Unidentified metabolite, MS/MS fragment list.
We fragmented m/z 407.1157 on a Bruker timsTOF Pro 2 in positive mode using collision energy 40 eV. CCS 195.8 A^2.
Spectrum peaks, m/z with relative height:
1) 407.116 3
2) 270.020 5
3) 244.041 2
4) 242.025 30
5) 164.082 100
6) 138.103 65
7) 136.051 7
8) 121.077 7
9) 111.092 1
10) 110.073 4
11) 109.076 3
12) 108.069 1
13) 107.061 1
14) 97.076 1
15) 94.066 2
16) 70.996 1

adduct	[M+H]+
neutral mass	406.1075
formula	C19H17F3N4OS
smiles	Cn1nc2c(c1NC(=O)Cc1csc(-c3ccc(C(F)(F)F)cc3)n1)CCC2
